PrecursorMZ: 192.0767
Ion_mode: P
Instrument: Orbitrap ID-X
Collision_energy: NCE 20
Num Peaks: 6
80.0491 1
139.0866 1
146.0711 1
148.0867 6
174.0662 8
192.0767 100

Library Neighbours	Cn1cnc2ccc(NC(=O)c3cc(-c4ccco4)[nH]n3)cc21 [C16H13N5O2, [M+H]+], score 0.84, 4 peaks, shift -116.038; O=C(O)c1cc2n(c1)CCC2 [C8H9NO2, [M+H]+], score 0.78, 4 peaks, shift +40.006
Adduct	[M+H]+
Candidate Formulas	C9H9N3O2 (-0.3 ppm)
Formula	C9H9N3O2
Fragments	174.0662 C9H8N3O+; 148.0867 C8H10N3+
Neutral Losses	H2O (water) to 174.0662; CO2 (carbon dioxide) to 148.0867
Smiles	Cc1cc(C)n2nc(C(=O)O)cc2n1
